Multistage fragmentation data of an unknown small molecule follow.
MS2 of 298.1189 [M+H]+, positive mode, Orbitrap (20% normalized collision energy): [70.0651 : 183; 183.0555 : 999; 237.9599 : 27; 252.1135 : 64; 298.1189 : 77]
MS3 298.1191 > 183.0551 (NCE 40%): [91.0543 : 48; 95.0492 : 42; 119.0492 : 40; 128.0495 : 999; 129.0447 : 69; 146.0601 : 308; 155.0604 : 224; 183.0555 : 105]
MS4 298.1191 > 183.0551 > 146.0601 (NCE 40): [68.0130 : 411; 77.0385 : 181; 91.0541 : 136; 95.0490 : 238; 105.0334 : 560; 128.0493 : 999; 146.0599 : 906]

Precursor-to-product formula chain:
C16H16N3O3+ -(C5H9NO2)-> C11H7N2O+
Formula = C16H15N3O3
Smiles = O=C(O)C1CCCN1C(=O)c1ccc(-c2cncnc2)cc1
